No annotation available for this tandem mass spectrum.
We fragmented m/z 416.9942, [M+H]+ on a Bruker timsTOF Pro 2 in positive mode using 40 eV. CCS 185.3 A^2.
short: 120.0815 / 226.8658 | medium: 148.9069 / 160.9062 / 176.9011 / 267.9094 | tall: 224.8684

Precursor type [M+H]+; M(neutral) = 416.9942 - 1.0073 = 415.9869 Da.
The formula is C15H17BrN2O3S2 (+1.3 ppm, RDBE 8).
Fragment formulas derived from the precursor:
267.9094 C6H7BrNO2S2+, loss of C9H11NO
224.8684 C4H2BrO2S2+, loss of C11H16N2O
160.9062 C4H2BrS+, loss of C11H16N2O3S
Answer: C15H17BrN2O3S2, CCc1ccccc1NC(=O)CN(C)S(=O)(=O)c1ccc(Br)s1
